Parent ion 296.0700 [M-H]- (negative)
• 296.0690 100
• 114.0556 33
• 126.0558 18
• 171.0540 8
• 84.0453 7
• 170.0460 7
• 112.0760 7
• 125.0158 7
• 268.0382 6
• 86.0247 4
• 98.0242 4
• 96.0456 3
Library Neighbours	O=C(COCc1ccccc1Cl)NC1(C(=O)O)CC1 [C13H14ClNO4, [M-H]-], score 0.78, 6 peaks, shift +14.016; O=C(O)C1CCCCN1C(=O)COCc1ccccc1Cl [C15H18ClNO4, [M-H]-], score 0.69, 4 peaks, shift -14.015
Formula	C14H16ClNO4
Fragments	268.0382 C12H11ClNO4-, 171.0540 C7H9NO4-, 170.0460 C7H8NO4-, 126.0558 C6H8NO2-, 125.0158 C7H6Cl-, 114.0556 C5H8NO2-, 112.0760 C6H10NO-, 84.0453 C4H6NO-
Smiles	O=C(COCc1ccccc1Cl)NC1(C(=O)O)CCC1
Instrument	Bruker timsTOF Pro 2
Collision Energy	20/40/60 eV combined
Ccs	237.8
